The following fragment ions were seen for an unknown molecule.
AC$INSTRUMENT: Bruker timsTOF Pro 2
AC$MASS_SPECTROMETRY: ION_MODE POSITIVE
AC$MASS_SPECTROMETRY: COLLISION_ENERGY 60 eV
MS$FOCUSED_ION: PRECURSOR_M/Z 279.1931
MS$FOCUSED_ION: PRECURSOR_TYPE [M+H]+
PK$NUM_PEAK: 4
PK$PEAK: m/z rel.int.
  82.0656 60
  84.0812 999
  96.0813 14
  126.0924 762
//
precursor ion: C13H23N6O+
fragments: 126.0924 C7H12NO+; 84.0812 C5H10N+; 82.0656 C5H8N+
formula: C13H22N6O
smiles: CC(=O)N(CC1CCCN1Cc1nnnn1C)C1CC1
